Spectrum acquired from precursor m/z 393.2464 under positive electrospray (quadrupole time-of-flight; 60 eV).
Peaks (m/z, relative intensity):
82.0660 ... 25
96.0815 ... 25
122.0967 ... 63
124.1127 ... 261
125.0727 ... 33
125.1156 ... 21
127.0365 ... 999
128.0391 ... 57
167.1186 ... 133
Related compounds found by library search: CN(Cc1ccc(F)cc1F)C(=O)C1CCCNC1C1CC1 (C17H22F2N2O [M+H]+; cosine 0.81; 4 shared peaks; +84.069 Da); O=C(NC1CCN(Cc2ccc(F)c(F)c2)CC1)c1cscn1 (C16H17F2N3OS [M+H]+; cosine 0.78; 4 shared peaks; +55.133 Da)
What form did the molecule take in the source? [M+H]+
Composition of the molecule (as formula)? C21H30F2N4O
Which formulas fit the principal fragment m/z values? 167.1186 C9H15N2O+, 127.0365 C7H5F2+, 125.0727 C6H9N2O+, 124.1127 C8H14N+, 122.0967 C8H12N+
Groups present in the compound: tertiary amine, urea, benzene ring, piperidine, aryl fluoride
Output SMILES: O=C(NC1CCN(Cc2ccc(F)c(F)c2)CC1)NC1CCN(C2CC2)CC1
